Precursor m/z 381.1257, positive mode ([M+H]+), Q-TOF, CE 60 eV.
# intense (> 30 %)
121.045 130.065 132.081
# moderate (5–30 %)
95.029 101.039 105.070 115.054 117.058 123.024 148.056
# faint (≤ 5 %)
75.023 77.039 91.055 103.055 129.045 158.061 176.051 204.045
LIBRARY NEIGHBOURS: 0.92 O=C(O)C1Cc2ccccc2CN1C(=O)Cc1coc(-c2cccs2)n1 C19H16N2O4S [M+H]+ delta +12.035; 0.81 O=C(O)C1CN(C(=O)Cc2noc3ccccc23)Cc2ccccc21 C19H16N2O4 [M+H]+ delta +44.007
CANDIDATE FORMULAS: C23H21ClO3 (+1.3 ppm), C11H18F2N8O3S (-1.7 ppm), C21H17FN2O4 (+3.1 ppm), C15H25ClF4O2S (-4.1 ppm), C10H21Cl2F3N8 (-9.0 ppm); 149 CHNOPSFCl formulas within 10 ppm
FORMULA: C21H17FN2O4
PRECURSOR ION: C21H18FN2O4+
FRAGMENTS: 148.056 C9H7FN+; 132.081 C9H10N+; 130.065 C9H8N+; 117.058 C8H7N+; 115.054 C9H7+; 105.070 C8H9+; 101.039 C8H5+; 95.029 C6H4F+
SMILES: O=C(O)C1Cc2ccccc2CN1C(=O)Cc1coc(-c2ccc(F)cc2)n1
